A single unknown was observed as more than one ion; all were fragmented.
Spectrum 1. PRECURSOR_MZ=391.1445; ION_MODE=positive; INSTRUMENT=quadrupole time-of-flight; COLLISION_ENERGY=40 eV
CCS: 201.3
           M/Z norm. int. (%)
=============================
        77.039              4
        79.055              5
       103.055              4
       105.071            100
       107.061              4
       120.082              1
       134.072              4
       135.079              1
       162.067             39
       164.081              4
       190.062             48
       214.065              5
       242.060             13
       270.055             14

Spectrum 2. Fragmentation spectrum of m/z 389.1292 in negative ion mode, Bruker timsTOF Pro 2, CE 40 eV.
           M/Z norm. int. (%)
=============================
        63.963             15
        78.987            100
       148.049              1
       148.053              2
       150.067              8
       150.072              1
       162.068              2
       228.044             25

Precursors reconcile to 390.1372 from 391.1445 as [M+H]+, 390.1365 from 389.1292 as [M-H]-.
Question: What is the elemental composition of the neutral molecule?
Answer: C18H22N4O4S
Question: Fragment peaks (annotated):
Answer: from the [M+H]+ precursor, 190.062 C9H8N3O2+, 162.067 C8H8N3O+, 134.072 C7H8N3+, 105.071 C8H9+, 79.055 C6H7+
Question: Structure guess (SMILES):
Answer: Cc1ccc(CNC(=O)Cn2cnc3c(c2=O)CCN(S(C)(=O)=O)C3)cc1
